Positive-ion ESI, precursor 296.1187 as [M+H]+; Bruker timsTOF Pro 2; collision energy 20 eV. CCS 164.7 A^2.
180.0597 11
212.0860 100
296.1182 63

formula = C12H17N5O2S
name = 2-[(2R,4S)-1-(3-ethyl-1,2,4-thiadiazol-5-yl)-4-methoxypyrrolidin-2-yl]-5-methyl-1,3,4-oxadiazole
smiles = c1(C)nnc(C2CC(OC)CN2c2nc(CC)ns2)o1
